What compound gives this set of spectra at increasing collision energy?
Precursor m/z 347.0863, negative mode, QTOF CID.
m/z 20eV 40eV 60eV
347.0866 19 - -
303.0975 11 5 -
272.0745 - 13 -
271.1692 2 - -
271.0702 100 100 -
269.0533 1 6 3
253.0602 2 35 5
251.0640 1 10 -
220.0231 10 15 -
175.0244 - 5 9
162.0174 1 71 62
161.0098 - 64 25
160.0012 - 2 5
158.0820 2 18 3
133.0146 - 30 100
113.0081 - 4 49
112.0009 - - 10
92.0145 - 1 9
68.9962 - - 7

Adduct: [M-H]-. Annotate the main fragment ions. 303.0975 C13H14F3N2O3-, 271.0702 C12H10F3N2O2-, 253.0602 C12H8F3N2O-, 162.0174 C6H3F3NO-, 161.0098 C6H2F3NO-, 158.0820 C7H12NO3-, 113.0081 C5HF2N-, 112.0009 C5F2N-. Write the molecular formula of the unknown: C14H15F3N2O5. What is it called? 2-(methoxymethyl)-1-[2-oxo-6-(trifluoromethyl)-1,2-dihydropyridine-3-carbonyl]pyrrolidine-2-carboxylic acid. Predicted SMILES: FC(F)(F)c1ccc(C(=O)N2CCCC2(COC)C(=O)O)c(=O)[nH]1.
